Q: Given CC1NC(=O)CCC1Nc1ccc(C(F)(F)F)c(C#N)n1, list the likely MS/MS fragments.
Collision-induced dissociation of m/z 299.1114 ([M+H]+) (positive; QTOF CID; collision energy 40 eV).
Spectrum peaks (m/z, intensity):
95.0502	8	C6H7O+
112.0763	11	C6H10NO+
168.0378	7
171.0165	22	C7H2F3N2+
188.0436	100	C7H5F3N3+
200.0436	18	C8H5F3N3+
212.0434	15	C9H5F3N3+
214.0226	16
225.0509	11
226.0596	17	C10H7F3N3+
238.0591	20	C11H7F3N3+
239.0666	13
240.0750	66	C11H9F3N3+
254.0907	74	C12H11F3N3+
264.0744	12	C13H9F3N3+
282.0852	16	C13H11F3N3O+
CCS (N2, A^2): 160.6
